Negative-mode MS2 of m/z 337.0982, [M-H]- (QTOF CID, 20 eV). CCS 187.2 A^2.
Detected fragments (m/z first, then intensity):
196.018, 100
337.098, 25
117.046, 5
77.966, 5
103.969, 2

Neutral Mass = 338.1049
Fragments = 196.018 C7H6N3O2S-, 117.046 C7H5N2-, 77.966 NO2S-
Formula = C14H18N4O4S
Rdbe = 8
Smiles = CC1(CNC(=O)c2nc(S(N)(=O)=O)c3ccccn23)CCOC1
